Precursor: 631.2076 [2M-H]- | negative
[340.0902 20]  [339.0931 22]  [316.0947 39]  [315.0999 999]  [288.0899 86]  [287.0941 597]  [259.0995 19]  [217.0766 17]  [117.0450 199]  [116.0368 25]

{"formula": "C17H12N6O", "fragments": "315.0999 C17H11N6O-", "groups": "amide, benzene ring, pyridine", "smiles": "O=C(Nc1cnc2ccccc2c1)c1cccc(-n2cnnn2)c1", "instrument": "Bruker timsTOF Pro 2", "collision_energy": "stepped 20/40/60 eV", "ccs": "236.2"}
